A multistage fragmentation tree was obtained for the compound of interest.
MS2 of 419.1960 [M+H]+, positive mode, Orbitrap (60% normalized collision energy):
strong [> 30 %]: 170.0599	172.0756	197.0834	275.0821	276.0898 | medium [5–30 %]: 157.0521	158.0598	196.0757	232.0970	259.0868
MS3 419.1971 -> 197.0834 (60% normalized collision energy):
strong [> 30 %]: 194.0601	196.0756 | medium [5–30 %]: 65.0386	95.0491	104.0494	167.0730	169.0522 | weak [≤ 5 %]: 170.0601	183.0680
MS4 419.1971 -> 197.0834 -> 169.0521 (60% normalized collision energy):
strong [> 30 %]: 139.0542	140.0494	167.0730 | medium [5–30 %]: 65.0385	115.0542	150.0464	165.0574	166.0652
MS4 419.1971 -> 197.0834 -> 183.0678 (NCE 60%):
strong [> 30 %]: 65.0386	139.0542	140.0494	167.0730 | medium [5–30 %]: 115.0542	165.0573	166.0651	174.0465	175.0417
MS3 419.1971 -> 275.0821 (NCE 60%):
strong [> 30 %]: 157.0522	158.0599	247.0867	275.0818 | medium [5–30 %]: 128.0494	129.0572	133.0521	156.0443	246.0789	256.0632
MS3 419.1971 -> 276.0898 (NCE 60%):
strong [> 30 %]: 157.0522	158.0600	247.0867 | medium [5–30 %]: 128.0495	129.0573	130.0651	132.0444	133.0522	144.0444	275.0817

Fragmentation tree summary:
C25H27N2O4+ -(C12H16NO3)-> C13H11NO+ -(C2H4)-> C11H7NO+
C25H27N2O4+ -(C12H16NO3)-> C13H11NO+ -(CH2)-> C12H9NO+
C25H27N2O4+ -(C8H16O2)-> C17H11N2O2+
C25H27N2O4+ -(C8H15O2)-> C17H12N2O2+
{"formula": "C25H26N2O4", "smiles": "CCN1C(=CC=Cc2oc3ccccc3[n+]2CCCCCC(=O)[O-])Oc2ccccc21", "name": "CY2"}
